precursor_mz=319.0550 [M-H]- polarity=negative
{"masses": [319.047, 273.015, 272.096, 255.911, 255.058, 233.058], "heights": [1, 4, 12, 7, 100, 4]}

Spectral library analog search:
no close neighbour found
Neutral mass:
320.0620
Formula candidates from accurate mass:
C12H11F3N2O5 (+0.8 ppm), C10H9ClN10O (-8.3 ppm), C10H19ClF2N2OS2 (+8.6 ppm), C15H13ClF4O (+9.9 ppm); 89 CHNOPSFCl formulas within 10 ppm
Top-ranked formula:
C12H11F3N2O5
Major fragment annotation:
273.015 C10H4F3N2O4-, 255.058 C11H9F2N2O3-
Suggested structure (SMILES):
O=C(O)c1ccc(C(=O)NC2CCN(CC(F)(F)F)C2=O)o1
MS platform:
Bruker timsTOF Pro 2
Which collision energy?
20 eV
CCS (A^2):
182.6
